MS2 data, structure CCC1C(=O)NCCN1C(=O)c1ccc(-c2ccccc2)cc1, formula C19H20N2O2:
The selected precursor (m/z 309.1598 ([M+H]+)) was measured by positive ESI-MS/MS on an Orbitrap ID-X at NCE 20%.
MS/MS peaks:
large, >30%:
224.1067,281.1645
medium, 5-30%:
181.0645,309.1594
small, <5%:
165.0909
